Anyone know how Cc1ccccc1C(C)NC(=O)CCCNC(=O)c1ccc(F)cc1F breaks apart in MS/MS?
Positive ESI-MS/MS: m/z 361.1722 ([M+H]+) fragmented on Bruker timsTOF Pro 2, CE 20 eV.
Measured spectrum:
| m/z | rel. int. | ion |
|---|---|---|
| 119.0864 | 100 |  |
| 141.0154 | 48 | C7H3F2O+ |
| 226.0681 | 74 | C11H10F2NO2+ |
| 243.0949 | 65 | C11H13F2N2O2+ |
| 361.1736 | 10 | C20H23F2N2O2+ |
